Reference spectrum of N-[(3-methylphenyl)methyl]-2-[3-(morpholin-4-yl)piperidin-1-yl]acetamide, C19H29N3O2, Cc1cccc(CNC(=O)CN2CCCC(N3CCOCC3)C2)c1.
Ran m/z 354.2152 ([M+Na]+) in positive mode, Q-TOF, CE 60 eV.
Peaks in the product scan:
MEDIUM [5-30%]: [135.0899 [C6H12N2Na+], 134.0255, 134.0194, 105.0322 [C5H6NaO+], 96.0812 [C6H10N+], 93.0552 [C4H8NNa+], 79.0552 [C6H7+], 68.0496 [C4H6N+]]
LARGE [>30%]: [109.0766 [C6H9N2+], 108.0685 [C6H8N2+], 107.0606 [C6H7N2+]]
